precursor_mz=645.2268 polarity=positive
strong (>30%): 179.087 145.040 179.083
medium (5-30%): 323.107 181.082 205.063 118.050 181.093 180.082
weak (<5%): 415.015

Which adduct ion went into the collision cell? [2M+H]+. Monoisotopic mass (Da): 322.1100. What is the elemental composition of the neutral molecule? C14H18N4O3S. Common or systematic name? 3-(4-methanesulfonyl-1,4-diazepane-1-carbonyl)-1H-indazole. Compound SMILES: CS(=O)(=O)N1CCCN(C(=O)c2n[nH]c3ccccc23)CC1. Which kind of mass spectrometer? Bruker timsTOF Pro 2. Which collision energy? 60 eV. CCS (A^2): 233.6.
